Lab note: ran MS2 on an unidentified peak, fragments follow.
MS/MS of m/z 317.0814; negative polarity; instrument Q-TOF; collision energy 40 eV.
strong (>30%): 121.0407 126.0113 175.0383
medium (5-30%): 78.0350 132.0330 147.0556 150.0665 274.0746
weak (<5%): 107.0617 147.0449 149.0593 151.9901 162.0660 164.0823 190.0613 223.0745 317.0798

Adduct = [M-H]-
Neutral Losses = CHNO (isocyanic acid) to 274.0746
Formula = C15H15ClN4O2
Groups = amide; benzene ring; pyridine; aryl chloride
Smiles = CN(CC(=O)Nc1cccc(Cl)c1)c1ccnc(C(N)=O)c1
